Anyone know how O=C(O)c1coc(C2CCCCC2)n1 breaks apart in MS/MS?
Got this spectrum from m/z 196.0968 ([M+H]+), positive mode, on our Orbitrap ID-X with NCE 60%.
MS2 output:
55.0540 100
67.0539 15
68.0127 9
83.0851 30
86.0032 9
95.0851 11
96.0076 12
114.0182 10
